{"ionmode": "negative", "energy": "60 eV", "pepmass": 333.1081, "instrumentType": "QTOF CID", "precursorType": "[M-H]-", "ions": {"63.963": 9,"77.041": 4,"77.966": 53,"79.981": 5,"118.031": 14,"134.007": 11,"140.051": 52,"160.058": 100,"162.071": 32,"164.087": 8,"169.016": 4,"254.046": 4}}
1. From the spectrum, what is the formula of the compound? C17H19FN2O2S
2. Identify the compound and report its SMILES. Cc1cc(F)cc2c1N(Cc1ccccc1S(N)(=O)=O)CCC2
3. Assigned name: 2-[(6-fluoro-8-methyl-1,2,3,4-tetrahydroquinolin-1-yl)methyl]benzene-1-sulfonamide
